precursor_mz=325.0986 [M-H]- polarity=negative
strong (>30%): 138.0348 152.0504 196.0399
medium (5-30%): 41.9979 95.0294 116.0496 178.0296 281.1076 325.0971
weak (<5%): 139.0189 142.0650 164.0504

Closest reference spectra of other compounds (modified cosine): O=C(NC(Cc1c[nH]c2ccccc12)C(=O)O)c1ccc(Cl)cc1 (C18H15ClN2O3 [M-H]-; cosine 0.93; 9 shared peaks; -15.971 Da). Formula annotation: C18H15FN2O3. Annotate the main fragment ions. 281.1076 C17H14FN2O-; 196.0399 C12H6NO2-; 116.0496 C8H6N-; 95.0294 C6H4F-; 41.9979 CNO-. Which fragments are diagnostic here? 41.9979 = cyanate. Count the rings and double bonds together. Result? 12. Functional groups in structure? carboxylic acid, amide, benzene ring, indole, aryl fluoride. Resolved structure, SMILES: c1cccc2c(CC(NC(=O)c3ccc(F)cc3)C(=O)O)c[nH]c12. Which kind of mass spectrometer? Orbitrap ID-X. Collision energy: NCE 30%.
